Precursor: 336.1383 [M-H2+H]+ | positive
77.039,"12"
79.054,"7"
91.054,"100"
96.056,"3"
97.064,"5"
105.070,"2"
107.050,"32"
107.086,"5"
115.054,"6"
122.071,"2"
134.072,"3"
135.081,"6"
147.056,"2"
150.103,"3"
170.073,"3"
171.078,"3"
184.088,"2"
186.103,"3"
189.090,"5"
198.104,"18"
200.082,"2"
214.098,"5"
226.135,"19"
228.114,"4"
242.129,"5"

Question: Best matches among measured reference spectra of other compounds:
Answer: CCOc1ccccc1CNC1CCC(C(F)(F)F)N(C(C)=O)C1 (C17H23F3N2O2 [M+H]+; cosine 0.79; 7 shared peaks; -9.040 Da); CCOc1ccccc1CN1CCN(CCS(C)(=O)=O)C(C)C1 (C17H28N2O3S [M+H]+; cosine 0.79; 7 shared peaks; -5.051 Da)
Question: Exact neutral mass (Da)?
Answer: 337.1460
Question: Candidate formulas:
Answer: C9H23N9OS2 (-0.1 ppm), C16H23N3O3S (+2.0 ppm), C11H24ClN7OS (+4.5 ppm), C9H20FN9O2S (+6.5 ppm), C13H27N3O3S2 (-8.0 ppm); 48 CHNOPSFCl formulas within 10 ppm
Question: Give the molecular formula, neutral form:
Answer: C16H23N3O3S
Question: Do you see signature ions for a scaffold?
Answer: 77.039 = phenyl
Question: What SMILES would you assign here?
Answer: CNc1ccccc1C(=O)N1CCCC(N2CCCS2(=O)=O)C1
Question: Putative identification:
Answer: 2-{1-[2-(methylamino)benzoyl]piperidin-3-yl}-1lambda6,2-thiazolidine-1,1-dione
Question: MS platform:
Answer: Bruker timsTOF Pro 2
Question: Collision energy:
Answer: 60 eV
Question: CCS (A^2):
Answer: 172.2
